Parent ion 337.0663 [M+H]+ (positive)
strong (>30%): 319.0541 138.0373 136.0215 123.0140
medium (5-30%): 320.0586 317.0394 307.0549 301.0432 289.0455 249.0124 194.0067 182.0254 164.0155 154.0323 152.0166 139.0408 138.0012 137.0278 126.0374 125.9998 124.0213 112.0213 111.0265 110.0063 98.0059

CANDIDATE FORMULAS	C15H13FN2O4S (+3.0 ppm), C10H11ClF6N4 (+4.1 ppm), C18H12N2O3S (+6.4 ppm), C13H21O4PS2 (-8.5 ppm); 117 CHNOPSFCl formulas within 10 ppm
FORMULA	C15H13FN2O4S
GROUPS	carboxylic acid; amide; benzene ring; thiazole; aryl fluoride
SMILES	c1cc(F)c(NC(=O)c2cnc(C3CCCO3)s2)cc1C(=O)O
INSTRUMENT	Bruker timsTOF Pro 2
COLLISION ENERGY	40 eV
CCS	180.3
